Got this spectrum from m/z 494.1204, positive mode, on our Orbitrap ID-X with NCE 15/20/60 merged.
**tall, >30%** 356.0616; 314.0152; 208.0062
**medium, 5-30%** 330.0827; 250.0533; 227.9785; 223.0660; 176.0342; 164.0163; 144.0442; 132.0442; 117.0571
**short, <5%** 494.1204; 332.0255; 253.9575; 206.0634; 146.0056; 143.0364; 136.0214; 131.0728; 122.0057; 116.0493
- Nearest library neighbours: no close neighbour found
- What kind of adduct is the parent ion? [M+H]+
- Which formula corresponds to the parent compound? C22H24FN3O5S2
- Precursor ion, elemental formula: C22H25FN3O5S2+
- Determine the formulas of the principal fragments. 356.0616 C15H18NO5S2+, 330.0827 C14H20NO4S2+, 314.0152 C12H12NO5S2+, 250.0533 C12H12NO3S+, 132.0442 C8H6NO+
- Tentative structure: CCCS(=O)(=O)c1c(S(=O)(=O)CCC)c2ccccn2c1C(=O)NN=Cc1cccc(F)c1
